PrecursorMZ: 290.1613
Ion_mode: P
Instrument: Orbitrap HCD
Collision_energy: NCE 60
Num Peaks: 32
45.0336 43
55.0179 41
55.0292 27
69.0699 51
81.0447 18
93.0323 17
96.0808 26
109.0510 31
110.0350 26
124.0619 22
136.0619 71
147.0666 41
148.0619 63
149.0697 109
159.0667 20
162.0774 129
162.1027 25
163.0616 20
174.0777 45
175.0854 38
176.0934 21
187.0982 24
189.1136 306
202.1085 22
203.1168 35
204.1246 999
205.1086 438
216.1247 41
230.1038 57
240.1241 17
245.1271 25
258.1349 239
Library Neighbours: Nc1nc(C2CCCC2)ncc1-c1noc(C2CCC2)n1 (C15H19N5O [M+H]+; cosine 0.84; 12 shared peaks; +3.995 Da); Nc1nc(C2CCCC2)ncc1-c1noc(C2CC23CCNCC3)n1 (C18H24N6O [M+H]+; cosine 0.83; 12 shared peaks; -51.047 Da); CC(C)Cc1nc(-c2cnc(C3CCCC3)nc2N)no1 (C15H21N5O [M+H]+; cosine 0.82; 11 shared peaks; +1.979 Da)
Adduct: [M+H]+
Neutral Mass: 289.1539
Formula: C14H19N5O2
Fragments: 205.1086 C10H13N4O+; 204.1246 C10H14N5+; 189.1136 C10H13N4+
Groups: methoxy, pyrimidine
Smiles: COCCc1nc(-c2cnc(C3CCCC3)nc2N)no1
